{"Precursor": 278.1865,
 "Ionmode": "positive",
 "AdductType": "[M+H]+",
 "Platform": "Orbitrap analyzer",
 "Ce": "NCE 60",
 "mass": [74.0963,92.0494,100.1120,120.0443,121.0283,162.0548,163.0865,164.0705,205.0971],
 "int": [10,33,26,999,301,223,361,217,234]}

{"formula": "C15H23N3O2", "groups": "amide; tertiary amine; benzene ring", "name": "N-Acetylprocainamide", "smiles": "CCN(CC)CCNC(=O)c1ccc(NC(C)=O)cc1"}
